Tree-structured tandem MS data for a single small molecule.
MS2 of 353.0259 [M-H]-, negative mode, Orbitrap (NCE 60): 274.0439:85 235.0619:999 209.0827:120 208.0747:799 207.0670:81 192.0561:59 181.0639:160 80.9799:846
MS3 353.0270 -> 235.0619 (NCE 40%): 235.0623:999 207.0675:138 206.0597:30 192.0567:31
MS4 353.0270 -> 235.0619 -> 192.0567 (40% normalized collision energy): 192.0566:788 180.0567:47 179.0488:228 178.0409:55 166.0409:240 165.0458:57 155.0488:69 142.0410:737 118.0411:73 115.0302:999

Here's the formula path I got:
C17H10ClN4OS- -(C4H3ClS)-> C13H7N4O- -(CHNO)-> C12H6N3-
FORMULA: C17H11ClN4OS
SMILES: c1(-c2nc3ccncc3[nH]2)ccc(NC(=O)c2csc(Cl)c2)cc1
